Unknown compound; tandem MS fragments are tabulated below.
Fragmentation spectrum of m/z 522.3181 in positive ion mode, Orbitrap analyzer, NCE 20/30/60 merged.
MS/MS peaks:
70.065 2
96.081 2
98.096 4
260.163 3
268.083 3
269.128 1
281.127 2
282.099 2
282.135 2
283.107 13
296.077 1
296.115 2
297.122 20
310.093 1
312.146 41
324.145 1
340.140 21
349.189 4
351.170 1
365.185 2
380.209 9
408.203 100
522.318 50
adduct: [M+H]+
formula: C28H39N7O3
smiles: CCC1C(=O)N(C)c2cnc(Nc3ccc(C(=O)NC4CCN(C)CC4)cc3OC)nc2N1C1CCCC1
